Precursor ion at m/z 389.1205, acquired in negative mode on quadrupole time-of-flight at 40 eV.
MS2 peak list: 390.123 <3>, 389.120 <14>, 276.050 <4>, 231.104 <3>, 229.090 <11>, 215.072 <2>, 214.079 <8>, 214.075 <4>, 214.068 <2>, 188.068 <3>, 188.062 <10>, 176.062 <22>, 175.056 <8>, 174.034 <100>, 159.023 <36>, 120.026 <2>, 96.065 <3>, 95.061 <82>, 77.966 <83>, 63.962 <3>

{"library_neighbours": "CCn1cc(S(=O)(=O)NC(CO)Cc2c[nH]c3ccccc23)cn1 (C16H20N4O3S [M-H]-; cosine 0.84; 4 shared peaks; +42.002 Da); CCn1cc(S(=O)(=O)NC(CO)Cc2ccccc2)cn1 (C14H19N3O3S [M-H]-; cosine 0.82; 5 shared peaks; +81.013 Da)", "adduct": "[M-H]-", "candidate_formulas": "C17H19FN6O2S (+0.9 ppm), C16H24ClFN4O2S (-3.8 ppm), C20H22O8 (-9.5 ppm); 150 CHNOPSFCl formulas within 10 ppm", "formula": "C17H19FN6O2S", "smiles": "CCn1cc(S(=O)(=O)NC2CCc3nnc(-c4ccc(F)cc4)n3C2)cn1"}
